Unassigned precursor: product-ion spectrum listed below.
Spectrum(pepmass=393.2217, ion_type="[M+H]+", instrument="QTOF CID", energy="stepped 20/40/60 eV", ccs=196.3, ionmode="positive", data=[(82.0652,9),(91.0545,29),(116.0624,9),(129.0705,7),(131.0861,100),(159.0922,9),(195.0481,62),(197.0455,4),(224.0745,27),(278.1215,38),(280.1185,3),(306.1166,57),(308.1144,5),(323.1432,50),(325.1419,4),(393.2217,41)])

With [M+H]+ as the ion type, we get M = 393.2217 - 1.0073 = 392.2144.
Taking C21H32N2O3S from the 60 candidates at 10 ppm (+2.7 ppm error, RDBE 7).
Candidate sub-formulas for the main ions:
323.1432 C16H23N2O3S+, loss of C5H10
306.1166 C16H20NO3S+, loss of C5H13N
278.1215 C15H20NO2S+, loss of C6H13NO
224.0745 C11H14NO2S+, loss of C10H19NO
195.0481 C10H11O2S+, loss of C11H22N2O
131.0861 C10H11+, loss of C11H22N2O3S
116.0624 C9H8+, loss of C12H25N2O3S
91.0545 C7H7+, loss of C14H26N2O3S; benzyl/tropylium
82.0652 C5H8N+, loss of C16H25NO3S
Fragmentation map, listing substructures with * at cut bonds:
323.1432 *NC(=O)C1CCN(S(=O)(=O)c2ccc3c(c2)CCCC3)CC1
306.1166 *C(=O)C1CCN(S(=O)(=O)c2ccc3c(c2)CCCC3)CC1
278.1215 *C1CCN(S(=O)(=O)c2ccc3c(c2)CCCC3)CC1
195.0481 *S(=O)(=O)c1ccc2c(c1)CCCC2
This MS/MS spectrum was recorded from CCC(C)(C)NC(=O)C1CCN(S(=O)(=O)c2ccc3c(c2)CCCC3)CC1, which has the formula C21H32N2O3S.
